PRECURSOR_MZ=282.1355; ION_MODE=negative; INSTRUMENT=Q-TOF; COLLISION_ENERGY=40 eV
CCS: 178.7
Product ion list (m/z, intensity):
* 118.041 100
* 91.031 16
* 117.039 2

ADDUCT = [M-H]-
NEUTRAL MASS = 283.1433
PRECURSOR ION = C15H16N5O-
FRAGMENTS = 118.041 C6H4N3-, 91.031 C5H3N2-
FORMULA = C15H17N5O
RDBE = 10
GROUPS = nitrile, pyridine, pyrazole
SMILES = Cn1nccc1C1OCCC1CNc1ccc(C#N)cn1
